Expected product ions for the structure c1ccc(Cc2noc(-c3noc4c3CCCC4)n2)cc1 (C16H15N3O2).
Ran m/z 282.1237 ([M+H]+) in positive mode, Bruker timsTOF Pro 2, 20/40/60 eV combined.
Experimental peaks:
Intense (above 30% of base peak) at m/z 159.0565 [C9H7N2O+]; 91.0550 [C7H7+].
Moderate (5-30%) at m/z 282.1243 [C16H16N3O2+]; 150.0564; 132.0591; 131.0617 [C8H7N2+]; 117.0583.
Faint (below 5%) at m/z 237.1039; 133.0770 [C8H9N2+]; 116.0506; 104.0503 [C7H6N+]; 77.0394 [C6H5+].
